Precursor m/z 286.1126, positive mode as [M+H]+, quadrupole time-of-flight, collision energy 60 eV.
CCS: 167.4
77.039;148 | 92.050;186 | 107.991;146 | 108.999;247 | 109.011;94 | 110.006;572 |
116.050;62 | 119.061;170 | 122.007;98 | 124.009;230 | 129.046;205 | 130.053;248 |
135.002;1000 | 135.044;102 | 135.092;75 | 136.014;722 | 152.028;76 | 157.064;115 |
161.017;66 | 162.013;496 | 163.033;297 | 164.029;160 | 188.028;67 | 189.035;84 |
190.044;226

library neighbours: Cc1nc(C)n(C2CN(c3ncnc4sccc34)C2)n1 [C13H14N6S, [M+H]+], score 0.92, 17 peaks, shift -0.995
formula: C14H15N5S
fragments: 163.033 C8H7N2S+; 162.013 C7H4N3S+; 135.002 C6H3N2S+
smiles: Cc1cc(C)n(C2CN(c3ncnc4sccc34)C2)n1
